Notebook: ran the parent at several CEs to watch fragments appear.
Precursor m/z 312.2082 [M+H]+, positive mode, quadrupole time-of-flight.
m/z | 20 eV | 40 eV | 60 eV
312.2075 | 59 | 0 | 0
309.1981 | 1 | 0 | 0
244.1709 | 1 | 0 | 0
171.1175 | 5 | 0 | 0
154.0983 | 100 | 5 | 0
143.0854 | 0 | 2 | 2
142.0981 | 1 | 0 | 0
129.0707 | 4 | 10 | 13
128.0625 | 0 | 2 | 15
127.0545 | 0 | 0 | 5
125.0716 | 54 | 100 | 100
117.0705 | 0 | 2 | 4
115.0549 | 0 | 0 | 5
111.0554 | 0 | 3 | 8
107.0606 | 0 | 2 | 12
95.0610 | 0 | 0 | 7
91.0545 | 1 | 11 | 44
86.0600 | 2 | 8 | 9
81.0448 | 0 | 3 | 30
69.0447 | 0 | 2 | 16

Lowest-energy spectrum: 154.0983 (C7H12N3O+) on top. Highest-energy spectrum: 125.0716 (C6H9N2O+) on top.
Anyone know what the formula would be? C19H25N3O
Enter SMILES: OC(CN1CC2CCCCC21c1ccccc1)Cn1cccn1
Which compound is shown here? 1-{6-phenyl-7-azabicyclo[4.2.0]octan-7-yl}-3-(1H-pyrazol-1-yl)propan-2-ol
